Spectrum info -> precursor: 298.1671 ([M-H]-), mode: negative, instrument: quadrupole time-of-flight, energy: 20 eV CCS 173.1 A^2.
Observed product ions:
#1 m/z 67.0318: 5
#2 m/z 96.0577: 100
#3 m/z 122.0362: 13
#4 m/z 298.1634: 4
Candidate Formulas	C16H21N5O (-0.8 ppm), C16H26FNOS (+8.2 ppm), C10H23F2N5O3 (-8.4 ppm), C8H22FN7O4 (+8.8 ppm); 16 CHNOPSFCl formulas within 10 ppm
Formula	C16H21N5O
Precursor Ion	C16H20N5O-
Fragments	122.0362 C5H4N3O-; 96.0577 C4H6N3-; 67.0318 C3H3N2-
Smiles	c1ccc2c(c1)CCN(CCNC(=O)NCc1cc[nH]n1)C2
